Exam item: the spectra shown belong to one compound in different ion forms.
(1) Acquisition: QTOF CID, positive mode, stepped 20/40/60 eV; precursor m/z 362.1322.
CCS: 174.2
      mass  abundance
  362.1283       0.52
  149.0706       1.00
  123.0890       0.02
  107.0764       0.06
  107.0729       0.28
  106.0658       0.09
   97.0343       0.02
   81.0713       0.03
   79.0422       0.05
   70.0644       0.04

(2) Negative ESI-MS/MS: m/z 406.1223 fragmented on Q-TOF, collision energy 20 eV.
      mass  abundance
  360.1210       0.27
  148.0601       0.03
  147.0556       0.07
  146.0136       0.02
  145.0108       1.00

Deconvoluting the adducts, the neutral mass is 361.1249 from 362.1322 as [M+H]+; 361.1241 from 406.1223 as [M+HCOO]-.
What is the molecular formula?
C18H17F2N3O3
Main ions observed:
from the [M+HCOO]- precursor, 147.0556 C8H7N2O-; 145.0108 C6H3F2O2-
Canonical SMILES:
Cc1cnccc1CNC(=O)N1CC2Oc3c(F)ccc(F)c3OC2C1
